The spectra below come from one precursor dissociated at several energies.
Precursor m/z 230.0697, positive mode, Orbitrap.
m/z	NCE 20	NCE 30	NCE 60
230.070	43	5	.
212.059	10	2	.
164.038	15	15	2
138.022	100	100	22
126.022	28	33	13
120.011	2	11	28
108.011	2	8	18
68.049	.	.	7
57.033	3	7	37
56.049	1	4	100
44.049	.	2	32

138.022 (C3H8NO3S+) is most intense at low collision energy but is overtaken by 56.049 (C3H6N+) at high collision energy.
- Which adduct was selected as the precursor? [M+H]+
- Which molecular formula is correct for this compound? C6H15NO6S
- Assigned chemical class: Organic sulfonic acids and derivatives / Organosulfonic acids and derivatives
- Name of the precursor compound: TES
- Tentative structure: O=S(=O)(O)CCNC(CO)(CO)CO
